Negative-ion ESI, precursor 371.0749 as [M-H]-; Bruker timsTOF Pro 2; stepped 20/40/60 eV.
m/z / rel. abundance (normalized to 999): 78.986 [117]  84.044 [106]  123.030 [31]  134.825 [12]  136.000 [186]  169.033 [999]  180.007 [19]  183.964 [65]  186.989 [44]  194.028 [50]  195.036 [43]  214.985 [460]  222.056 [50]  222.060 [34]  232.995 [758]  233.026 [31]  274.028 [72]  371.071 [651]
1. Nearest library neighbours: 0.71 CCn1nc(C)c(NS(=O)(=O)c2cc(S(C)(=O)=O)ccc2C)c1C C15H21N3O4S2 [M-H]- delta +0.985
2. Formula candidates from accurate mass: C11H17FN2O11 (+1.4 ppm), C15H20N2O5S2 (+2.2 ppm), C17H17N4O2PS (+3.2 ppm), C14H7F3N10 (+3.9 ppm), C12H22Cl2N4O3S (+8.6 ppm); 161 CHNOPSFCl formulas within 10 ppm
3. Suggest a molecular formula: C15H20N2O5S2
4. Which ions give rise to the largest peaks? 232.995 C8H9O4S2-; 214.985 C8H7O3S2-; 169.033 C8H9O2S-; 136.000 C7H4OS-; 78.986 CH3O2S-
5. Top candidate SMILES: Cc1ccc(S(C)(=O)=O)cc1S(=O)(=O)N1CCN(C(=O)C2CC2)C1
